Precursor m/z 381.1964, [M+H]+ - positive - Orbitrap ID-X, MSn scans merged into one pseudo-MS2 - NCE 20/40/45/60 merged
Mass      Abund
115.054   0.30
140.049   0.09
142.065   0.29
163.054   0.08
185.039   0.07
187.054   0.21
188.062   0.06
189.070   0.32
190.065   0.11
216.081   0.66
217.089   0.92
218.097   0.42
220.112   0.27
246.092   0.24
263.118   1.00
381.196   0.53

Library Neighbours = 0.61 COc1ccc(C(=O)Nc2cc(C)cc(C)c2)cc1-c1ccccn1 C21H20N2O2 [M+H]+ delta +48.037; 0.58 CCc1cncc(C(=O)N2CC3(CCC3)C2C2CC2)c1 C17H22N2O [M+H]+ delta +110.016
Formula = C26H24N2O
Precursor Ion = C26H25N2O+
Fragments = 263.118 C17H15N2O+; 218.097 C16H12N+; 217.089 C16H11N+; 216.081 C16H10N+; 189.070 C15H9+
Groups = amide, benzene ring, pyridine
Smiles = CCC(NC(=O)c1c(C)c(-c2ccccc2)nc2ccccc12)c1ccccc1
